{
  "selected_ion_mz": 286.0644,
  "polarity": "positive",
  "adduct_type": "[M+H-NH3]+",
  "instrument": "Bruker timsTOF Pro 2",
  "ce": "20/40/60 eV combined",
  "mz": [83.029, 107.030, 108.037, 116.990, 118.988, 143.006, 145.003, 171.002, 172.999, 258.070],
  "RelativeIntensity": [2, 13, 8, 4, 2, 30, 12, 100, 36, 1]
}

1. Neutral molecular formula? C13H16ClFN2O3
2. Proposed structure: COCCN(CC(N)=O)C(=O)c1cc(C)c(F)cc1Cl
